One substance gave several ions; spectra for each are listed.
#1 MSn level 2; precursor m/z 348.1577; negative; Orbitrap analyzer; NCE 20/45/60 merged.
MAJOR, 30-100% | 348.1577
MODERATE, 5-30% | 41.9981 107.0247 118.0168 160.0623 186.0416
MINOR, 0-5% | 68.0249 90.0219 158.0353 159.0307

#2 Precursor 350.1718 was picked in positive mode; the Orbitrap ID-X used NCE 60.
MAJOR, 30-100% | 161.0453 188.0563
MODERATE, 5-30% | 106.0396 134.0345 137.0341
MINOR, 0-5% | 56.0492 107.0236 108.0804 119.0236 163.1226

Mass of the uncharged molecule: 349.1650 from 348.1577 as [M-H]-, 349.1645 from 350.1718 as [M+H]+.
Suggest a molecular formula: C18H19N7O. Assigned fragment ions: from the [M-H]- precursor, 186.0416 C8H4N5O-, 160.0623 C7H6N5-, 90.0219 C5H2N2-, 68.0249 C2H2N3-, 41.9981 CNO-. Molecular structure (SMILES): O=C(Nc1ccc(-n2nccn2)nc1)N1CCC(c2cccnc2)CC1.
